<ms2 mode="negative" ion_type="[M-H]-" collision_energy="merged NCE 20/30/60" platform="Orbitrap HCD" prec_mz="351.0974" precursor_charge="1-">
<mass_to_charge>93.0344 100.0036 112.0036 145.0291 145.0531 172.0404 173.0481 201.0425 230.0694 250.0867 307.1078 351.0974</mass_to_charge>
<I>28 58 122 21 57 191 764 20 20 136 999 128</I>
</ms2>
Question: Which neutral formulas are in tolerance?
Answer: C22H21ClS (-1.6 ppm), C19H16N2O5 (-3.5 ppm), C23H16N2S (+3.6 ppm), C15H17F5N2S (+4.0 ppm); 52 CHNOPSFCl formulas within 5 ppm
Question: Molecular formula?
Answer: C19H16N2O5
Question: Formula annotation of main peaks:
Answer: 307.1078 C18H15N2O3-, 173.0481 C10H7NO2-, 172.0404 C10H6NO2-
Question: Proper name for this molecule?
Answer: Roxadustat
Question: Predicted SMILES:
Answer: Cc1nc(C(=O)NCC(=O)O)c(O)c2ccc(Oc3ccccc3)cc12
